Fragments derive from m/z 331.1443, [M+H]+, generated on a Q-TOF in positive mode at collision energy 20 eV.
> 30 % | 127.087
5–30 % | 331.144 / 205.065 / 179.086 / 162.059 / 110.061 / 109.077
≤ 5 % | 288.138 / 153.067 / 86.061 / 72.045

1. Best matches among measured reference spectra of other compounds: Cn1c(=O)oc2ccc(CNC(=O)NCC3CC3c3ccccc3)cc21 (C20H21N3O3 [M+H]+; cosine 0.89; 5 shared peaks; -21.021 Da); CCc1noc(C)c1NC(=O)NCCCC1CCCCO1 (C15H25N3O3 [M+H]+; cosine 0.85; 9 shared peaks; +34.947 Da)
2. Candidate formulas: C13H22N4O4S (+2.6 ppm), C9H21F2N6O3P (-3.2 ppm), C12H25F2N2O2PS (+8.4 ppm), C9H15F5N8 (+9.2 ppm), C11H21F3N4O2S (+10.0 ppm); 60 CHNOPSFCl formulas within 10 ppm
3. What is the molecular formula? C13H22N4O4S
4. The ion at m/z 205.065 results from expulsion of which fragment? C6H10N2O
5. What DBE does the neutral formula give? 5
6. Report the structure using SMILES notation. CCc1noc(C)c1NC(=O)NC1CCCN(S(C)(=O)=O)C1
7. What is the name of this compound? 3-(3-ethyl-5-methyl-1,2-oxazol-4-yl)-1-(1-methanesulfonylpiperidin-3-yl)urea
